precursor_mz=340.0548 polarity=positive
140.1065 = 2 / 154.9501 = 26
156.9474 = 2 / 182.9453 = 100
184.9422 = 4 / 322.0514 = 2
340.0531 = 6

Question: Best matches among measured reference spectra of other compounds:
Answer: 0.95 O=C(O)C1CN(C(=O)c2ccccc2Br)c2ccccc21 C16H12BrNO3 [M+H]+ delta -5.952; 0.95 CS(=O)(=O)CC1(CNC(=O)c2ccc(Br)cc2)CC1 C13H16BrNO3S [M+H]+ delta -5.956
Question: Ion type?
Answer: [M+H]+
Question: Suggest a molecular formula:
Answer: C15H18BrNO3
Question: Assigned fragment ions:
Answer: 182.9453 C7H4BrO+, 154.9501 C6H4Br+
Question: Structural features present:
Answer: carboxylic acid; amide; benzene ring; piperidine; aryl bromide
Question: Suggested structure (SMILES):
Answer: O=C(O)CCC1CCCCN1C(=O)c1ccccc1Br
Question: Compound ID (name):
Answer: 3-[1-(2-bromobenzoyl)piperidin-2-yl]propanoic acid
Question: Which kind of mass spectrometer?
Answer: Bruker timsTOF Pro 2
Question: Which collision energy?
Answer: stepped 20/40/60 eV
Question: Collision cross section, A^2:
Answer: 163.0
